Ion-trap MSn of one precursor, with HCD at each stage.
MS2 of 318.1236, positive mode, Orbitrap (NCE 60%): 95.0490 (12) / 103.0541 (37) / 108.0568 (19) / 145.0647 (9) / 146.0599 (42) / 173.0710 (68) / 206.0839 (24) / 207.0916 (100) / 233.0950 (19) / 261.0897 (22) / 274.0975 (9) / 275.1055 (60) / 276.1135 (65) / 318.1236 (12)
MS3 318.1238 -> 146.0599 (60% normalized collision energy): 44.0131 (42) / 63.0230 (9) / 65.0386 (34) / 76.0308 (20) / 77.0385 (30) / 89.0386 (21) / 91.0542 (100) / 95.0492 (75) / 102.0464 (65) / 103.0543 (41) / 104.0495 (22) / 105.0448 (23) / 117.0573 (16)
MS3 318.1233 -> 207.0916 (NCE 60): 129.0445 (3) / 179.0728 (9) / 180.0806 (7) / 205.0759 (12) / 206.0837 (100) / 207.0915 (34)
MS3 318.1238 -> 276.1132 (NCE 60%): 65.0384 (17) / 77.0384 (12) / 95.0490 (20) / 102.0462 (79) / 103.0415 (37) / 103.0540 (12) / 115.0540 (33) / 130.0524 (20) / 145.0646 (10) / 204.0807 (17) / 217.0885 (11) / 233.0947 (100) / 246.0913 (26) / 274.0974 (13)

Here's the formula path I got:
C19H16N3O2+ -(C2H2O)-> C17H14N3O+
Which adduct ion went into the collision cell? [M+H]+
Formula: C19H15N3O2
Connectivity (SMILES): COc1cccc(-c2cc3nc(-c4ccccc4)cc(=O)n3[nH]2)c1
